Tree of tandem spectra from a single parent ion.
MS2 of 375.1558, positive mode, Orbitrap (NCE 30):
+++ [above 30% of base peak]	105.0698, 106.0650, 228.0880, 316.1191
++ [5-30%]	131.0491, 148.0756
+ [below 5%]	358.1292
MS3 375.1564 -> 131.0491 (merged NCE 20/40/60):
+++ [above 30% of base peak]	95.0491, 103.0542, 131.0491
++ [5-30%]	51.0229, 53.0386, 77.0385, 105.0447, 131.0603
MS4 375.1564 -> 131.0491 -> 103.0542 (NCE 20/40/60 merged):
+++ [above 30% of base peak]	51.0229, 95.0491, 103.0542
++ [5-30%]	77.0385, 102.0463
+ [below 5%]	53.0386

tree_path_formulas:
C20H19N6O2+ -(C11H12N6O)-> C9H7O+ -(CO)-> C8H7+
{"adduct": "[M+H]+", "formula": "C20H18N6O2", "smiles": "NC(=O)CC(Nc1nc2c(cnn2-c2ccccc2)c(=O)[nH]1)c1ccccc1"}
